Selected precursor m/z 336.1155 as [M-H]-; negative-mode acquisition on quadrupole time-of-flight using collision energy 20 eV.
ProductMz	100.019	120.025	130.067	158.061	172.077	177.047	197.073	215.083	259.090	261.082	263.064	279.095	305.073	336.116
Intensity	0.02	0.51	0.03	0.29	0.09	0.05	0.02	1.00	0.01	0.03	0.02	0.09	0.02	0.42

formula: C19H16FN3O2
precursor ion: C19H15FN3O2-
smiles: CNC(=O)C1Cc2ccccc2CN1C(=O)c1ccc(F)c(C#N)c1
